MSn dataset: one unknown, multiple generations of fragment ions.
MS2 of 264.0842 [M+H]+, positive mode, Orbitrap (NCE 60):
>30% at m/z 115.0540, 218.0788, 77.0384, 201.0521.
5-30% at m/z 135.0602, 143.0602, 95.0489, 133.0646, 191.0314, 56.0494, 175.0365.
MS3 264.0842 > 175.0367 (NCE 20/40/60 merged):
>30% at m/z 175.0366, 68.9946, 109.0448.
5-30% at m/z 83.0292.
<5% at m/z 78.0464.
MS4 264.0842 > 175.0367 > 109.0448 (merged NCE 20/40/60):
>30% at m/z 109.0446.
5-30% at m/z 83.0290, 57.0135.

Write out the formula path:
C11H13F3NO3+ -(C3H7NO2)-> C8H6F3O+
Q: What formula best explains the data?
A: C11H12F3NO3
Q: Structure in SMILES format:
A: CC(N)(Cc1ccc(OC(F)(F)F)cc1)C(=O)O
